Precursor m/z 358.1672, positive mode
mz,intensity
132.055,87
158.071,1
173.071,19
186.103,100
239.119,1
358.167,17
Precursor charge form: [M+H]+. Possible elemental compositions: C18H28FNOS2 (+0.8 ppm), C19H24N3O2P (-1.9 ppm), C21H19N5O (+2.7 ppm), C13H20F5N5O (+3.1 ppm), C12H26Cl2FN7 (-3.2 ppm); 27 CHNOPSFCl formulas within 5 ppm. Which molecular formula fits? C21H19N5O. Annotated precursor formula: C21H20N5O+. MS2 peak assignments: 186.103 C11H12N3+; 173.071 C10H9N2O+; 132.055 C7H6N3+. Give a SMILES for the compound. N#Cc1ccnc(N2CCC(n3nc(-c4ccccc4)ccc3=O)CC2)c1. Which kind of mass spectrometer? Orbitrap ID-X. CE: NCE 30%.
